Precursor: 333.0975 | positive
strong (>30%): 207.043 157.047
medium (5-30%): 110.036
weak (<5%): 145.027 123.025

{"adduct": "[M+H]+", "formula": "C13H12F4N4O2", "name": "3-(1H-pyrazol-3-yl)-1-[(1R)-2,2,2-trifluoro-1-(3-fluoro-4-methoxyphenyl)ethyl]urea", "smiles": "COc1ccc(C(NC(=O)Nc2cc[nH]n2)C(F)(F)F)cc1F", "instrument": "Bruker timsTOF Pro 2", "collision_energy": "40 eV", "ccs": "174.2"}
